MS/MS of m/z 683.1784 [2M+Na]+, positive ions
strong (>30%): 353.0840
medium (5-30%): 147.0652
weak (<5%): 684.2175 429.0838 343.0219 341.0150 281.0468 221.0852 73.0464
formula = C13H13F3N4O3
precursor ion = C26H26F6N8NaO6+
smiles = Cc1noc(C(C)NC(=O)c2ccc(OCC(F)(F)F)nc2)n1
instrument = Bruker timsTOF Pro 2
collision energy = stepped 20/40/60 eV
ccs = 241.2
